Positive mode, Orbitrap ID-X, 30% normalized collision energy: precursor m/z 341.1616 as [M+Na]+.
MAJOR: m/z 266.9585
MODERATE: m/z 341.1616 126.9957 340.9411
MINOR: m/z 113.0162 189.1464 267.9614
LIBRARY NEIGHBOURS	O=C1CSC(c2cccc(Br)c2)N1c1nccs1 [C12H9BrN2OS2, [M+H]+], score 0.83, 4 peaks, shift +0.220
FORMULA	C13H26N4O3S
